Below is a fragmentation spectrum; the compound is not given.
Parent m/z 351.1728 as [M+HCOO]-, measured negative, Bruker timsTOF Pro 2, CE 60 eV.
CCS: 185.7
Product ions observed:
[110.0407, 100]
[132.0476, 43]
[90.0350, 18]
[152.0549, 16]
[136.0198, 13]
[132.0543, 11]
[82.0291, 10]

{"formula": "C17H23FN2O2", "smiles": "CC(=O)Nc1ccc(F)c(C(=O)NCCCC2CCCC2)c1"}
